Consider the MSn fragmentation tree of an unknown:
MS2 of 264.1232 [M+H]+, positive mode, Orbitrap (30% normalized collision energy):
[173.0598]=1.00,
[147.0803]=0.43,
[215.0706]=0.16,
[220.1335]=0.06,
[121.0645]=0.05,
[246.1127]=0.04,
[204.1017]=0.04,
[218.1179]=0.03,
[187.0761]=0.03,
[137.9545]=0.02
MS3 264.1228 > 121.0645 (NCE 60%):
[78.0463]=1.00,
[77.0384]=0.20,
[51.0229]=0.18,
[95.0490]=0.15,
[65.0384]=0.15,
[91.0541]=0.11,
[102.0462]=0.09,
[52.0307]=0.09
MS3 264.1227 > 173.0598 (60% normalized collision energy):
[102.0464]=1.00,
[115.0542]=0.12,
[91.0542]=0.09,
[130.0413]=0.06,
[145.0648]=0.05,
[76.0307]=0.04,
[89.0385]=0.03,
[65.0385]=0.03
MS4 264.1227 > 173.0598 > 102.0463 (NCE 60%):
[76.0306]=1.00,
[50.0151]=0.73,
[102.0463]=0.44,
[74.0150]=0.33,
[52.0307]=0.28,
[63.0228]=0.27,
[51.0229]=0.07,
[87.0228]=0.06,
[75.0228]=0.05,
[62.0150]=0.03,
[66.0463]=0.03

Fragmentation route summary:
C14H18NO4+ -(C6H9NO3)-> C8H9O+
C14H18NO4+ -(C3H9NO2)-> C11H9O2+ -(C3H3O2)-> C8H6+
FORMULA	C14H17NO4
NAME	2-(4-methoxyphenyl)-1-methyl-6-oxopiperidine-3-carboxylic acid
SMILES	COc1ccc(C2C(C(=O)O)CCC(=O)N2C)cc1
